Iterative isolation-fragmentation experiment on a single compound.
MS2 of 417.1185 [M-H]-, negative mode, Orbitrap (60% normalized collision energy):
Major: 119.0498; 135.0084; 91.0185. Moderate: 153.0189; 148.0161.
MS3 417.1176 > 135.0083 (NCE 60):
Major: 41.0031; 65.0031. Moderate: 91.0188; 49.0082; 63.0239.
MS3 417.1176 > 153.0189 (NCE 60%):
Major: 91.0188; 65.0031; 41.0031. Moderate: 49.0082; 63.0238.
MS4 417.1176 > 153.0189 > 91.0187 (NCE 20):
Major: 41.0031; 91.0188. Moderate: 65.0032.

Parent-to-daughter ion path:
C21H21O9- -(C14H18O6)-> C7H3O3-
FORMULA: C21H22O9
NAME: Liquiritin
SMILES: O=C1CC(c2ccc(OC3OC(CO)C(O)C(O)C3O)cc2)Oc2cc(O)ccc21
